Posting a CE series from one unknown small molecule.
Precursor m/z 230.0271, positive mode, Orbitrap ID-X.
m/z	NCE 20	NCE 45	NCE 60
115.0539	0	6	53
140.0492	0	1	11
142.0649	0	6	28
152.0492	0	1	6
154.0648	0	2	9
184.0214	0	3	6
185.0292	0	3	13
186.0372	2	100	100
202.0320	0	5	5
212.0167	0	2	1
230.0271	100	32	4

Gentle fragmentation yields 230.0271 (C12H8NO2S+) as the main ion, while stronger fragmentation makes 186.0372 (C11H8NS+) the main ion.
- Which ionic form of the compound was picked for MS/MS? [M+H]+
- Annotate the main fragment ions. 186.0372 C11H8NS+; 185.0292 C11H7NS+
- Give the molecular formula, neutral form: C12H7NO2S
- Compound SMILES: O=C(O)c1cc2cc3ccccc3nc2s1
